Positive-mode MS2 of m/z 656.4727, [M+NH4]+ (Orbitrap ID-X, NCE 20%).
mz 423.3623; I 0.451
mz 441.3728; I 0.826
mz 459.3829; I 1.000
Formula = C36H62O9
Class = Lipids and lipid-like molecules > Steroids and steroid derivatives
Groups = alcohol; glycoside; steroid-type tetracycle
Smiles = CC(CCC(O)C(C)(C)O)C1CCC2(C)C3CC=C4C(CCC(OC5OC(CO)C(O)C(O)C5O)C4(C)C)C3(C)C(O)CC12C
Name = Mogroside I E1
